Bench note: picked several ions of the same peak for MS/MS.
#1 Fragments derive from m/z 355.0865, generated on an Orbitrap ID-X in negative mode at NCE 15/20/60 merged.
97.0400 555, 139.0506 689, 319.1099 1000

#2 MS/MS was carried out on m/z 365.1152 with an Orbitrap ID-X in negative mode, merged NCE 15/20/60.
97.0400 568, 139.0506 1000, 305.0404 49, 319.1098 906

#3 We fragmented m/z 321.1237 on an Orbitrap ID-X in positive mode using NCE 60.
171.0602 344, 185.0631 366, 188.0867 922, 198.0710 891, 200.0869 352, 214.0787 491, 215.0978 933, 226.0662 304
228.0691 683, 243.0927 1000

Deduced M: 320.1171 from 355.0865 as [M+Cl]-; 320.1170 from 365.1152 as [M+HCOO]-; 320.1164 from 321.1237 as [M+H]+.
{"formula": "C16H17FN2O4", "fragments": "from the [M+H]+ precursor, 243.0927 C14H12FN2O+, 228.0691 C13H9FN2O+, 226.0662 C14H9FNO+, 215.0978 C13H12FN2+, 171.0602 C12H8F+", "class": "Benzene and substituted derivatives / Halobenzenes", "smiles": "[nH]1[nH]c(=O)c2c1CC(C)(O)C(C(=O)OC)C2c1cccc(F)c1"}
